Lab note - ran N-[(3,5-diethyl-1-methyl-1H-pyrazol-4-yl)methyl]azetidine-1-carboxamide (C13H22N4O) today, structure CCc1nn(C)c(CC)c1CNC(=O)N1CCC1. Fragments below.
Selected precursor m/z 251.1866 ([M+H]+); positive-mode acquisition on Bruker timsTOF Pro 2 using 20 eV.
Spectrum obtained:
**Big peaks [> 30 %]** 139.123 [C8H15N2+] 151.124 [C9H15N2+] 194.129 [C10H16N3O+]
**Mid-size peaks [5–30 %]** 251.188 [C13H23N4O+]
**Small peaks [≤ 5 %]** 84.045 [C4H6NO+]
